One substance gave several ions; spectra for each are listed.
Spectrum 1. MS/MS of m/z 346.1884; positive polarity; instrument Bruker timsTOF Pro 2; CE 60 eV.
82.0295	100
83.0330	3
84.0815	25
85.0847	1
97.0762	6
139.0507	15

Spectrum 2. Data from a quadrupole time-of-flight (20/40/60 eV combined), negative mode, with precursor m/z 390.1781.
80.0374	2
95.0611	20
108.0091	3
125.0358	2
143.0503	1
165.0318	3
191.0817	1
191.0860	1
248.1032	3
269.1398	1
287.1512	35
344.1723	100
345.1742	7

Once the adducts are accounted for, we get 345.1811 from 346.1884 as [M+H]+, 345.1799 from 390.1781 as [M+HCOO]-.
Predicted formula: C17H23N5O3. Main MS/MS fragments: from the [M+H]+ precursor, 139.0507 C6H7N2O2+; 97.0762 C5H9N2+; 84.0815 C5H10N+; 82.0295 C4H4NO+. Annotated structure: c1(CC)nccn1C1CCCN(C(=O)Cn2ccc(=O)n(C)c2=O)C1.
